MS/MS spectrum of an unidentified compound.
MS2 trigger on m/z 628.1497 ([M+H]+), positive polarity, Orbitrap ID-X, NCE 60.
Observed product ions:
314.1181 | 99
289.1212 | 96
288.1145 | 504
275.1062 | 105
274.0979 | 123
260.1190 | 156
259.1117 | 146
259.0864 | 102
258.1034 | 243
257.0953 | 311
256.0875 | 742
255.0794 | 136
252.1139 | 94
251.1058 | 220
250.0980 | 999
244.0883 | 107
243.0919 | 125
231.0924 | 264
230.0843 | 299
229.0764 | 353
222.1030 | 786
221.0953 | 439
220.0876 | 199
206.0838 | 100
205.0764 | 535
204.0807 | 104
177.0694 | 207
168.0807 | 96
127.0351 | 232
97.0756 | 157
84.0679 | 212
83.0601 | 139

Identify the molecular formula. C29H27F2N5O5S2. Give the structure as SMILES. COc1ncc(-c2ccc3nccc(C#CCN4CCN(S(C)(=O)=O)CC4)c3c2)cc1NS(=O)(=O)c1ccc(F)cc1F.
